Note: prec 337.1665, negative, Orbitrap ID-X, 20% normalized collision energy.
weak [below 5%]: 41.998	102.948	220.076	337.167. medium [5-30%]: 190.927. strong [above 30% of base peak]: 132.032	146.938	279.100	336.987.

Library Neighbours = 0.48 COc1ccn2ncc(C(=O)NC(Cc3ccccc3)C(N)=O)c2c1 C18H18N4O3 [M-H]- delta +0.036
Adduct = [M-H]-
Neutral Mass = 338.1743
Candidate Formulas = C16H26ClF3N2 (+0.3 ppm), C11H26N6O4S (+0.4 ppm), C14H23ClN8 (+1.1 ppm), C19H22N4O2 (-1.5 ppm), C12H19FN10O (+3.1 ppm); 20 CHNOPSFCl formulas within 5 ppm
Formula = C19H22N4O2
Fragments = 279.100 C16H13N3O2-, 132.032 C7H4N2O-, 41.998 CNO-
Diagnostic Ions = 41.998 = cyanate
Groups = tertiary amine; urea; benzene ring
Smiles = CN(C)Cc1noc2ccc(NC(=O)NCCc3ccccc3)cc12
